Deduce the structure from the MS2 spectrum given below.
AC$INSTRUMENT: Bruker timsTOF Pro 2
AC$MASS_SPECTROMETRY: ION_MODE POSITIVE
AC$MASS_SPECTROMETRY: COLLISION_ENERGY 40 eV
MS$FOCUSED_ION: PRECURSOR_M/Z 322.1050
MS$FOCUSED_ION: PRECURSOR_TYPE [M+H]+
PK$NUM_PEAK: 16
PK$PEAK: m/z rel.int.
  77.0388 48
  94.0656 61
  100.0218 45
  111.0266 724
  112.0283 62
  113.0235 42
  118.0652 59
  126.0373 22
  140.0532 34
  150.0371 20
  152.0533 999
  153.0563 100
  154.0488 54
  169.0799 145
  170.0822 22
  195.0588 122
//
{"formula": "C15H19N3OS2", "smiles": "Cc1nc(C2CCCN2C(=O)NCc2cscc2C)cs1"}
